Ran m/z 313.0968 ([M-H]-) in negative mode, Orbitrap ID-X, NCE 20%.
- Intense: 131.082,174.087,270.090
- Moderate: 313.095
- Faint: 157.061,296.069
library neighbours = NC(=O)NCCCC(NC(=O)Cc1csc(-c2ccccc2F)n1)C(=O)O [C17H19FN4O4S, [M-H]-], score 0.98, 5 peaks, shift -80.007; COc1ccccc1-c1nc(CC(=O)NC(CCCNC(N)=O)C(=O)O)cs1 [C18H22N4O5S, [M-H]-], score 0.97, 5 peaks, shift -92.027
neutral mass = 314.1049
formula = C12H18N4O4S
precursor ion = C12H17N4O4S-
fragments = 270.090 C11H16N3O3S-; 174.087 C6H12N3O3-; 131.082 C5H11N2O2-
neutral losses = CHNO (isocyanic acid) to 270.090
groups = carboxylic acid; amide; urea; thiazole
smiles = Cc1nc(CC(=O)NC(CCCNC(N)=O)C(=O)O)cs1
